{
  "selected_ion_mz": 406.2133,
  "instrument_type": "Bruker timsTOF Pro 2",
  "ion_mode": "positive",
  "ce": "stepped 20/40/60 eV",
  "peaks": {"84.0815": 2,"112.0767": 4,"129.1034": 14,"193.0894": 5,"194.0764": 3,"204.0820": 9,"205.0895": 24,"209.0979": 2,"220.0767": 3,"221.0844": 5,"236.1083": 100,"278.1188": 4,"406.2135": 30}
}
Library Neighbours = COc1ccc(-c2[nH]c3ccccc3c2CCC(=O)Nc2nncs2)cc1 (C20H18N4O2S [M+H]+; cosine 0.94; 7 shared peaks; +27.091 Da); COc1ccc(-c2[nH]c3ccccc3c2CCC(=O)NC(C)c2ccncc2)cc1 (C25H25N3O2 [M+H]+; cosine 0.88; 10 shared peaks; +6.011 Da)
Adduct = [M+H]+
Neutral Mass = 405.2052
Formula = C24H27N3O3
Smiles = COc1ccc(-c2[nH]c3ccccc3c2CCC(=O)N2CCCC(C(N)=O)C2)cc1
Name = 1-{3-[2-(4-methoxyphenyl)-1H-indol-3-yl]propanoyl}piperidine-3-carboxamide
